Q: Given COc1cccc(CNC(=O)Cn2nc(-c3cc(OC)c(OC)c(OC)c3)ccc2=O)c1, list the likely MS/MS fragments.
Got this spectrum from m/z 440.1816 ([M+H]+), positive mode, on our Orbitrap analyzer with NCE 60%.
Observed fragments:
243.0764 999
244.0842 507
229.0610 283
121.0647 144
201.0658 129
215.0816 122
275.1028 111
245.0557 104
164.0706 100
232.0604 96
213.0659 89
217.0608 65
214.0738 65
247.0841 60
216.0656 39
91.0541 34
259.0713 31
248.0919 30
260.0791 29
245.0913 20
